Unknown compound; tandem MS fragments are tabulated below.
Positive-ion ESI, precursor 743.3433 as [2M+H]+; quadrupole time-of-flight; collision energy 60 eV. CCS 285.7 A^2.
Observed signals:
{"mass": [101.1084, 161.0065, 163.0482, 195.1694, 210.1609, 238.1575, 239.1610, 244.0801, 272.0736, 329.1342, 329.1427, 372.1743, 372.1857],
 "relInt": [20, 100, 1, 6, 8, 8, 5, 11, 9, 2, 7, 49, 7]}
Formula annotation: C20H25N3O2S. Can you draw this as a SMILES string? C1CN(C(=O)C2CCN(C(=O)c3csc4ccccc34)CC2)CCN1C.
